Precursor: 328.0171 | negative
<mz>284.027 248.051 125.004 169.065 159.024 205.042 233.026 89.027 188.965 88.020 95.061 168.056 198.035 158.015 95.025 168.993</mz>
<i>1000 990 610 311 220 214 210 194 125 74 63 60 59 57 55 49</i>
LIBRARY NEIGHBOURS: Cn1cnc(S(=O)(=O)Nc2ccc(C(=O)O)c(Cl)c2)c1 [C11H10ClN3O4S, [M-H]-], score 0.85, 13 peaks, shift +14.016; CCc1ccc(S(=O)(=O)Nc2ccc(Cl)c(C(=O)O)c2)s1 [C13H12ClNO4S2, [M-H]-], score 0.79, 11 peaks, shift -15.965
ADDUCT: [M-H]-
FORMULA: C12H12ClN3O4S
PRECURSOR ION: C12H11ClN3O4S-
FRAGMENTS: 284.027 C11H11ClN3O2S-; 248.051 C11H10N3O2S-; 159.024 C5H7N2O2S-
SMILES: Cc1nc(S(=O)(=O)Nc2ccc(C(=O)O)c(Cl)c2)cn1C
INSTRUMENT: Bruker timsTOF Pro 2
COLLISION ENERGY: 40 eV
CCS: 174.5
